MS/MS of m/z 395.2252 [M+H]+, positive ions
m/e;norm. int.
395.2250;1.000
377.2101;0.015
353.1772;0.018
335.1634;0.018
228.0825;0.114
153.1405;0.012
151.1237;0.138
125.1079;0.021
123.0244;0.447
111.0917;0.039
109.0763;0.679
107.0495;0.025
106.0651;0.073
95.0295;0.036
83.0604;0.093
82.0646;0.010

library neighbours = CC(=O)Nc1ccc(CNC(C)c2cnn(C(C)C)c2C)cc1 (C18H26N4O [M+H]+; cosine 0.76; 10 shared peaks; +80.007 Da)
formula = C23H27FN4O
fragments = 228.0825 C14H11FNO+, 123.0244 C7H4FO+, 109.0763 C6H9N2+
smiles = Cc1c(C(C)NCc2ccc(NC(=O)c3ccc(F)cc3)cc2)cnn1C(C)C
instrument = Bruker timsTOF Pro 2
collision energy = stepped 20/40/60 eV
ccs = 192.1
